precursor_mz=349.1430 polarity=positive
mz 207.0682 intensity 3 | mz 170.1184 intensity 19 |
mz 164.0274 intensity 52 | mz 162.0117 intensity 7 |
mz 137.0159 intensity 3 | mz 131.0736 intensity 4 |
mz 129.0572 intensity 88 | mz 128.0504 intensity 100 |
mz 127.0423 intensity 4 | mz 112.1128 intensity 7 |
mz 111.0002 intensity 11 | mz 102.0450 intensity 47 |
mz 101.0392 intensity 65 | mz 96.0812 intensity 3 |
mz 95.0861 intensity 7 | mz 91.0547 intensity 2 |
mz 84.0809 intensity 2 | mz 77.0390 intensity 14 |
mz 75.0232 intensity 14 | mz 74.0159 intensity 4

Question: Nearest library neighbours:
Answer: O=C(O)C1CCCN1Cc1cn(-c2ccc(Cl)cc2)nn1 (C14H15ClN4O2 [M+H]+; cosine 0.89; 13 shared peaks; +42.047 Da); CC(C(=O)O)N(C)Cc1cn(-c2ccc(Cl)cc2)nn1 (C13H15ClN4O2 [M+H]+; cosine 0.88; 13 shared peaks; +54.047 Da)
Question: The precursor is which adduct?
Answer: [M+H]+
Question: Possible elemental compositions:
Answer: C14H21F5O4 (-0.8 ppm), C17H21ClN4O2 (+1.2 ppm), C15H17F5N4 (-4.6 ppm), C23H16N4 (-5.1 ppm), C23H18F2O (+9.1 ppm); 82 CHNOPSFCl formulas within 10 ppm
Question: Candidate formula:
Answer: C17H21ClN4O2
Question: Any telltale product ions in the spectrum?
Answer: 84.0809 = tetrahydropyridinium (piperidine type), 77.0390 = phenyl
Question: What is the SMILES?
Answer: CC1CCC(C(=O)O)C(C)N1Cc1cn(-c2ccc(Cl)cc2)nn1
Question: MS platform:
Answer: Bruker timsTOF Pro 2
Question: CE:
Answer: 60 eV
Question: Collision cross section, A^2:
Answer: 185.5
